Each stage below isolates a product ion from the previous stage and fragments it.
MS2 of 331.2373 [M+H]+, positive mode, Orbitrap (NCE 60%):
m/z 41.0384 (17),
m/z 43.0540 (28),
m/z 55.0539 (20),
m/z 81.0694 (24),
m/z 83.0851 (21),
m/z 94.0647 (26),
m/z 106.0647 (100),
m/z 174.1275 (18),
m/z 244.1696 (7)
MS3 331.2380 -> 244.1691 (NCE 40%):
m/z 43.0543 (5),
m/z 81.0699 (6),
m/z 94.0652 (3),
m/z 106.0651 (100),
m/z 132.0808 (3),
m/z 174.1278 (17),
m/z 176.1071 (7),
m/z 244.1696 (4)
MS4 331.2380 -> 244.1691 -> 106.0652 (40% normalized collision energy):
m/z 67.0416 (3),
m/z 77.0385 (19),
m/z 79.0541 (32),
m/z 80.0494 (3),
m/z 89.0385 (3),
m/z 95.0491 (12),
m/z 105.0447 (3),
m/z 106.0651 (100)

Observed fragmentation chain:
C20H31N2O2+ -(C4H9NO)-> C16H22NO+ -(C9H14O)-> C7H8N+
1. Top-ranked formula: C20H30N2O2
2. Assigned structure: CC(C)NC(=O)C1(c2ccc(NC(=O)C(C)C)cc2)CCCCC1
